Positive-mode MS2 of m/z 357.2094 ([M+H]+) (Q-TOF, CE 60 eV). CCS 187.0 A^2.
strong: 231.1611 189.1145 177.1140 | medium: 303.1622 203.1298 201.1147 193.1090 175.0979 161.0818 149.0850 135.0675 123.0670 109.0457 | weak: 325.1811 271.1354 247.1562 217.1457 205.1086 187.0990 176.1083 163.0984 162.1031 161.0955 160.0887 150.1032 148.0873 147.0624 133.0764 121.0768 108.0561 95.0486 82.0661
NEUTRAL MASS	356.2012
PRECURSOR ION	C20H26FN4O+
FRAGMENTS	177.1140 C9H13N4+; 123.0670 C5H7N4+; 109.0457 C7H6F+
DIAGNOSTIC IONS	109.0457 = fluorobenzyl
FORMULA	C20H25FN4O
RDBE	10
GROUPS	alcohol, aniline nitrogen, benzene ring, pyrrolidine, pyrimidine, aryl fluoride
SMILES	N1(c2cc(NCC3CC3)ncn2)CCC(CO)(Cc2ccc(F)cc2)C1
NAME	(1-{6-[(cyclopropylmethyl)amino]pyrimidin-4-yl}-3-[(4-fluorophenyl)methyl]pyrrolidin-3-yl)methanol
